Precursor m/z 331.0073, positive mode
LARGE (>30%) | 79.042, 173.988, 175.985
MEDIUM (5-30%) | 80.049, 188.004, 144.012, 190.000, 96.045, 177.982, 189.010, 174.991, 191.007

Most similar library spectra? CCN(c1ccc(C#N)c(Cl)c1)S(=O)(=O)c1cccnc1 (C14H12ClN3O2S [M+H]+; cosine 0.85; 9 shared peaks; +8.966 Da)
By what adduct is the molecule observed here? [M+H]+
Formulas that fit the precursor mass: C13H12Cl2N2O2S (+1.1 ppm), C8H2F3N8O2P (+3.0 ppm), C17H8F2OS2 (+4.7 ppm), C8H3F5N4O5 (-7.1 ppm); 114 CHNOPSFCl formulas within 10 ppm
Which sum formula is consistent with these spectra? C13H12Cl2N2O2S
What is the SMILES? CCN(c1cccc(Cl)c1Cl)S(=O)(=O)c1cccnc1
Molecule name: N-(2,3-dichlorophenyl)-N-ethylpyridine-3-sulfonamide
MS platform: Bruker timsTOF Pro 2
Collision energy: 40 eV
Collision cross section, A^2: 168.0
